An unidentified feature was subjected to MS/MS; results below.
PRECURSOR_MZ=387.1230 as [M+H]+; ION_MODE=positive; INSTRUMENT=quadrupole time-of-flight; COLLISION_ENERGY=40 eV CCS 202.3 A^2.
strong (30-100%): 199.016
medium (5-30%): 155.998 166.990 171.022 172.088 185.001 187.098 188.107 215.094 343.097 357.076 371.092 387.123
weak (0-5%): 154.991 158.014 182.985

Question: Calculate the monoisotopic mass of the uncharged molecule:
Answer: 386.1146
Question: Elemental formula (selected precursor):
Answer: C19H20ClN4O3+
Question: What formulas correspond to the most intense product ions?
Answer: 371.092 C18H16ClN4O3+, 357.076 C17H14ClN4O3+, 343.097 C17H16ClN4O2+, 199.016 C9H8ClO3+, 187.098 C10H11N4+, 185.001 C8H6ClO3+, 171.022 C8H8ClO2+, 166.990 C8H4ClO2+
Question: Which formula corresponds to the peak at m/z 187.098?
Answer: C10H11N4+
Question: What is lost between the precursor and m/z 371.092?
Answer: CH4
Question: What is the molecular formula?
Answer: C19H19ClN4O3
Question: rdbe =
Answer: 12
Question: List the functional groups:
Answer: amide, methoxy, benzene ring, aryl chloride
Question: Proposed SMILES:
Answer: COc1cc(C(=O)Nc2cc(-c3n[nH]c(C)n3)ccc2C)cc(Cl)c1OC
